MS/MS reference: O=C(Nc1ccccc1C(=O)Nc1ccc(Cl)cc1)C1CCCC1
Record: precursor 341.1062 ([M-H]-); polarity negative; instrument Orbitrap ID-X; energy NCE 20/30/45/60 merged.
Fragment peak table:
41.998 / 40 | 92.050 / 74 | 126.011 / 1000 | 214.087 / 33 | 227.038 / 56 | 245.049 / 158 | 341.106 / 690
